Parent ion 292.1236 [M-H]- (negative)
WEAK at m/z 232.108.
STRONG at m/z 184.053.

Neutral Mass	293.1310
Candidate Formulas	C13H19N5OS (-0.5 ppm), C15H20ClN3O (+4.7 ppm), C14H20N3O2P (+5.3 ppm); 22 CHNOPSFCl formulas within 10 ppm
Formula	C13H19N5OS
Groups	imidazole
Smiles	Cc1nc(CNc2nc(C3CCOCC3)ns2)[nH]c1C
Instrument	Bruker timsTOF Pro 2
Collision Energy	stepped 20/40/60 eV
Ccs	197.0
